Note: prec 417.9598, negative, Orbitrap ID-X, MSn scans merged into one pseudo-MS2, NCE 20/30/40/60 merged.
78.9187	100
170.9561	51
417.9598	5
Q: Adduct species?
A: [M-H]-
Q: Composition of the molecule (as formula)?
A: C17H11BrClN3O3
Q: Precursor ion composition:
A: C17H10BrClN3O3-
Q: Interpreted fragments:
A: 170.9561 C5H4BrN2-; 78.9187 Br-
Q: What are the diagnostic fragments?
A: 78.9187 = bromide
Q: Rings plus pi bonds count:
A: 13
Q: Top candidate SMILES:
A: O=C(Nc1ccc(Cl)cc1C(=O)Nc1ccc(Br)cn1)c1ccco1
